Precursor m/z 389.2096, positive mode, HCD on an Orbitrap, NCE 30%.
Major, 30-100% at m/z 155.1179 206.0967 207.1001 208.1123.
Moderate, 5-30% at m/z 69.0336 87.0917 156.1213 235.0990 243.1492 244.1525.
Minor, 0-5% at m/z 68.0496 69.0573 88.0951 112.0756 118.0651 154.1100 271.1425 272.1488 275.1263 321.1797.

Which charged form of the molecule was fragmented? [M]+
Possible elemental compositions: C24H27N3O2 (-0.5 ppm), C21H31ClF3N (+1.1 ppm), C21H28FN3O3 (-3.4 ppm), C17H24FN9O (+3.5 ppm); 28 CHNOPSFCl formulas within 5 ppm
Formula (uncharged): C24H27N3O2
Exercise: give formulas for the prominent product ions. 208.1123 C15H14N+, 207.1001 C10H13N3O2+, 206.0967 C15H12N+, 155.1179 C8H15N2O+, 87.0917 C4H11N2+
Assign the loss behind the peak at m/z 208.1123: C9H13N2O2
Functional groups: amide; aniline nitrogen; benzene ring; piperazine
Structure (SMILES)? O=C(C1CC1)N1CCN(C(=O)C(c2ccccc2)N2CCc3ccccc32)CC1
